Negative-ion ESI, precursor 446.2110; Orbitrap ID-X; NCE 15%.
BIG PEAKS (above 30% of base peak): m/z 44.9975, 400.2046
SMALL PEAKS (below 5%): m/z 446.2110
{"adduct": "[M+HCOO]-", "neutral_losses": "CH2O2 (formic acid from the adduct) to 400.2046", "formula": "C22H31N3O2S", "class": "N-acylpiperidines", "name": "2-[1-(3,5-DIMETHYL-1H-PYRROLE-2-CARBONYL)PIPERIDIN-4-YL]-N-[2-METHYL-1-(THIOPHEN-2-YL)PROPYL]ACETAMIDE", "smiles": "Cc1cc(C)c(C(=O)N2CCC(CC(=O)NC(c3cccs3)C(C)C)CC2)[nH]1"}
